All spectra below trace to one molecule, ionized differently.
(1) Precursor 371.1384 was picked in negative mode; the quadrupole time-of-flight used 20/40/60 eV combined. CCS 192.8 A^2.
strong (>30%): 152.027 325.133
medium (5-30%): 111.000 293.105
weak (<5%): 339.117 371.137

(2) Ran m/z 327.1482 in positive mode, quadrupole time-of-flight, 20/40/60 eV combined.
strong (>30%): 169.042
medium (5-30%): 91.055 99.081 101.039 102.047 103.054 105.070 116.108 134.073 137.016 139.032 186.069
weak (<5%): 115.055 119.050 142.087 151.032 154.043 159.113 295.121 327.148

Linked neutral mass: 326.1402 from 371.1384 as [M+HCOO]-, 326.1409 from 327.1482 as [M+H]+
Formula:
C16H23ClN2O3
Annotate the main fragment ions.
from the [M+H]+ precursor, 169.042 C9H10ClO+; 137.016 C8H6Cl+; 105.070 C8H9+; 102.047 C8H6+; 99.081 C6H11O+
What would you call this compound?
1-[1-(4-chlorophenyl)-2-methoxyethyl]-3-[(oxan-4-yl)methyl]urea
Translate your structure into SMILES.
COCC(NC(=O)NCC1CCOCC1)c1ccc(Cl)cc1
